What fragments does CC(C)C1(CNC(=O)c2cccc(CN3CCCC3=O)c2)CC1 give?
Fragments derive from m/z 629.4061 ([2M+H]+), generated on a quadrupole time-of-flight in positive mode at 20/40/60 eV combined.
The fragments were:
**LARGE (over 30%)** 315.2072 [C19H27N2O2+],202.0868 [C12H12NO2+]
**MEDIUM (5 to 30%)** 231.1121 [C13H15N2O2+],219.1113 [C12H15N2O2+],119.0497 [C8H7O+]
**SMALL (up to 5%)** 203.0849
Ion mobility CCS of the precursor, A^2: 248.2
